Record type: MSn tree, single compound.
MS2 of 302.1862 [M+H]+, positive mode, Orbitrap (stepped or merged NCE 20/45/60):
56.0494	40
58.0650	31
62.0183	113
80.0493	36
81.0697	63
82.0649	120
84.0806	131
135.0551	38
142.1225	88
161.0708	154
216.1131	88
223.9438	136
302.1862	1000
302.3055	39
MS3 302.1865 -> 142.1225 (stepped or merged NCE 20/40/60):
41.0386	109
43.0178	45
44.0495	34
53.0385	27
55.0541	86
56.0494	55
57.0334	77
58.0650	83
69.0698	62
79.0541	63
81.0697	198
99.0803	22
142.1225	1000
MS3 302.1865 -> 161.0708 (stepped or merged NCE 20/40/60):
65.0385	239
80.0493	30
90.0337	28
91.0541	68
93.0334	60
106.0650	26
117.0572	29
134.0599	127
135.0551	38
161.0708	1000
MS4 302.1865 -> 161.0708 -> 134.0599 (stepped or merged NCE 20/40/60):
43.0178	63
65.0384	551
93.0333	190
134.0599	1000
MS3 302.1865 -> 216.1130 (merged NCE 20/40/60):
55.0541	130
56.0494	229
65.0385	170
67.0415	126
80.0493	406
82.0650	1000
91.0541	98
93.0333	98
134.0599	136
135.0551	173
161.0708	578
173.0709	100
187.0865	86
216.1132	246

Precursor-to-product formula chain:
C17H24N3O2+ -(C9H8N2O)-> C8H16NO+
C17H24N3O2+ -(C8H15NO)-> C9H9N2O+ -(CHN)-> C8H8NO+
C17H24N3O2+ -(C5H10O)-> C12H14N3O+
Neutral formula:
C17H23N3O2
Propose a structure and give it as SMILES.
c1ccc2oc(N3CCN(CC4CCCOC4)CC3)nc2c1
